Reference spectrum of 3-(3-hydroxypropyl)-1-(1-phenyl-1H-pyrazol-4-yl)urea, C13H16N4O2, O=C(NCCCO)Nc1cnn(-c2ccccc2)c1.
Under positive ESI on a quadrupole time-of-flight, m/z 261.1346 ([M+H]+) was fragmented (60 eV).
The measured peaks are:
77.038 100% [C6H5+]
131.061 62%
116.049 50%
104.050 44%
106.066 33%
102.034 23%
89.039 20%
79.054 14% [C6H7+]
141.046 8% [C9H5N2+]
143.062 7% [C9H7N2+]
114.034 5%
142.052 5% [C9H6N2+]
168.057 4% [C10H6N3+]
132.044 4%
157.063 3%
92.050 2%
